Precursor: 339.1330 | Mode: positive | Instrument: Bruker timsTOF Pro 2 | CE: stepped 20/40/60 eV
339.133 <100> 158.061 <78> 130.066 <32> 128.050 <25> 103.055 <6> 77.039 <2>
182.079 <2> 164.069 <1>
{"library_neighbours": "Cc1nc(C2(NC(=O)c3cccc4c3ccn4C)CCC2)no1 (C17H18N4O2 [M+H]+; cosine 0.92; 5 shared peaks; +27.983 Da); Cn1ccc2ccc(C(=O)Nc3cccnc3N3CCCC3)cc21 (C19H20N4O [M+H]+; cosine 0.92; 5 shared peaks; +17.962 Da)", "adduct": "[M+H]+", "candidate_formulas": "C12H20F6N2S (+1.7 ppm), C17H17F3N2O2 (+4.5 ppm), C16H19FN2O5 (-6.1 ppm), C9H19FN8O3S (-8.2 ppm); 69 CHNOPSFCl formulas within 10 ppm", "formula": "C17H17F3N2O2", "groups": "amide, alcohol, benzene ring, pyridine, trifluoromethyl", "smiles": "O=C(c1cnc2ccccc2c1)N1CCCC(O)(C(F)(F)F)CC1"}
